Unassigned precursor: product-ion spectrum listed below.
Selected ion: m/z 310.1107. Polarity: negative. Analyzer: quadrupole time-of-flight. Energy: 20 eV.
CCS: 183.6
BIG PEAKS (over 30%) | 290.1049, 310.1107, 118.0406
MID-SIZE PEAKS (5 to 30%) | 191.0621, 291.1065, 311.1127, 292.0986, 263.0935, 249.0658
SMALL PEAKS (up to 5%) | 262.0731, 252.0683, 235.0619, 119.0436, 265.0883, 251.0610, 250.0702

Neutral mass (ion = [M-H]-): 310.1107 + 1.0073 = 311.1180 Da.
10 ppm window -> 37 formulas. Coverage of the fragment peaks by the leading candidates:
C16H14FN5O -0.8 ppm, 87%
C13H15F2N5O2 -4.5 ppm, 79%
C14H19FN3O2P -6.2 ppm, 75%
C15H19ClFN3O -6.7 ppm, 75%
Record: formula C16H14FN5O; mass accuracy -0.8 ppm; RDBE 12; chosen by fragment support.
Fragment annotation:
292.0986 C16H11FN5-, loss of water (H2O)
290.1049 C16H12N5O-, loss of hydrogen fluoride (FH)
263.0935 C15H11N4O-, loss of CH2FN
262.0731 C14H8N5O-, loss of C2H5F
249.0658 C13H7N5O-, loss of C3H6F
191.0621 C10H8FN2O-, loss of C6H5N3
118.0406 C6H4N3-, loss of C10H9FN2O
Fragment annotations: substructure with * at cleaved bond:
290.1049 *c1cccc(NC2CC2)c1NC(=O)c1cnn2ncccc12
249.0658 *Nc1cccc(*)c1NC(=O)c1cnn2ncccc12
191.0621 *C(=O)Nc1c(F)cccc1NC1CC1
118.0406 *c1cnn2ncccc12
Structure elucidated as O=C(Nc1c(F)cccc1NC1CC1)c1cnn2ncccc12; its formula is C16H14FN5O.
